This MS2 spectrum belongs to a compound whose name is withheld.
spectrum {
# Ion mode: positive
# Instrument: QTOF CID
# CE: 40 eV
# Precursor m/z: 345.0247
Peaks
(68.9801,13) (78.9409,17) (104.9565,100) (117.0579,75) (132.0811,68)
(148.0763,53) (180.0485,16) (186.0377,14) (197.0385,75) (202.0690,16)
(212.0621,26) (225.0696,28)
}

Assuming [M+H]+, subtracting the adduct gives 345.0247 - 1.0073 = 344.0174 Da for the neutral.
Formula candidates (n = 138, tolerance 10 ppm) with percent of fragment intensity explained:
C8H14FN4O4PS2 -1.1 ppm, 100%
C9H14ClFN4O3S2 -1.6 ppm, 100%
C12H13ClN4O2S2 +1.7 ppm, 100%
Rather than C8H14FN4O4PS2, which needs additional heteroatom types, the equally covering C12H13ClN4O2S2 is selected (+1.7 ppm, RDBE 8).
Explained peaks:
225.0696 C10H13N2O2S+, loss of C2HClN2S
212.0621 C9H12N2O2S+, loss of C3H2ClN2S
197.0385 C8H9N2O2S+, loss of C4H5ClN2S
180.0485 C9H10NOS+, loss of C3H4ClN3OS
132.0811 C9H10N+, loss of C3H4ClN3O2S2
We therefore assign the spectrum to c12ccc(S(N)(=O)=O)cc1CC(C)N2Cc1nnsc1Cl, a compound of formula C12H13ClN4O2S2.
Isomers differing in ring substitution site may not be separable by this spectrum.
